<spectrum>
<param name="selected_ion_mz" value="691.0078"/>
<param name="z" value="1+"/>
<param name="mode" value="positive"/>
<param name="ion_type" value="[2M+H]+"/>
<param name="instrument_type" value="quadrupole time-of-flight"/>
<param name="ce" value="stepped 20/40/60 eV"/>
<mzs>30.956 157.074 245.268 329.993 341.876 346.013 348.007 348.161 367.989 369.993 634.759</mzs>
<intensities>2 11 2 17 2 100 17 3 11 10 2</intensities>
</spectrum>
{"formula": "C13H13BrFNO4"}
